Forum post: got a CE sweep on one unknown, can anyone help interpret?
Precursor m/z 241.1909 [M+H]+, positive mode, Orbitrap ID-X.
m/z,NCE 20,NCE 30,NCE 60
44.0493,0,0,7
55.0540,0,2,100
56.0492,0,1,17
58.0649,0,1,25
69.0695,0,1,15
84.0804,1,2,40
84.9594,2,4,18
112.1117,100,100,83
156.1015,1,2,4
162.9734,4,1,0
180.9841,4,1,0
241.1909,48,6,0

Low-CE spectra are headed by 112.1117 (C7H14N+); high-CE spectra are headed by 55.0540 (C4H7+).
Candidate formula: C13H24N2O2. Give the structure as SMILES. CCN1CCC(N2CCC(C(=O)O)CC2)CC1.
